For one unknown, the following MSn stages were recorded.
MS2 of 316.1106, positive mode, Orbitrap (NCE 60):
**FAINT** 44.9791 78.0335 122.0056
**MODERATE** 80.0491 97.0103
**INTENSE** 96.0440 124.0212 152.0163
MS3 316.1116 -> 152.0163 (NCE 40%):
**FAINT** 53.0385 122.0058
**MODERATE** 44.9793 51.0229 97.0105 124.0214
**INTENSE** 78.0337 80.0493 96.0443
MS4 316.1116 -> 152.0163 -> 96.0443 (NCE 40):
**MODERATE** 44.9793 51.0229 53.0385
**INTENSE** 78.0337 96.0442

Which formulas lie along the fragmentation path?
C16H18N3O2S+ -(C9H12N2O)-> C7H6NOS+ -(C2S)-> C5H6NO+
Adduct: [M+H]+
Formula: C16H17N3O2S
Smiles: CNC(=O)Cc1ccc(NC(=O)c2cccnc2SC)cc1
